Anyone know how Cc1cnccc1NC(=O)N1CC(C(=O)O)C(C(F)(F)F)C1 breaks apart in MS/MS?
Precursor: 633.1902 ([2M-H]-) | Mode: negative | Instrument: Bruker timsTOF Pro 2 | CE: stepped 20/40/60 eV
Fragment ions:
faint (<5%): 114.036 142.031 [C6H5FNO2-] | moderate (5-30%): 162.038 [C6H6F2NO2-] | intense (>30%): 182.044 [C6H7F3NO2-]
Ion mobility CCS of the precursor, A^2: 229.3
